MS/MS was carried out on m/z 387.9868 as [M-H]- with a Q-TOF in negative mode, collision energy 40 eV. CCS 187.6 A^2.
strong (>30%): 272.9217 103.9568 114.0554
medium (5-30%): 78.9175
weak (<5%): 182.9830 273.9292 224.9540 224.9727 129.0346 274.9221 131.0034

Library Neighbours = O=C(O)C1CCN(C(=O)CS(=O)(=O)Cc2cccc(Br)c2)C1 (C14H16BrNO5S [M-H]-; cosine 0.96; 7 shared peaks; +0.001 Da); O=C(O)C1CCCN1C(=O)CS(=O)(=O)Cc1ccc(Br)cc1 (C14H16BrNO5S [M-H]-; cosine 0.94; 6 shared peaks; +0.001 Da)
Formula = C14H16BrNO5S
Precursor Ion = C14H15BrNO5S-
Fragments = 272.9217 C9H6BrO3S-; 114.0554 C5H8NO2-; 103.9568 C2O3S-
Diagnostic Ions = 78.9175 = bromide
Smiles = O=C(O)C1CCN(C(=O)CS(=O)(=O)Cc2ccc(Br)cc2)C1
Name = 1-{2-[(4-bromophenyl)methanesulfonyl]acetyl}pyrrolidine-3-carboxylic acid
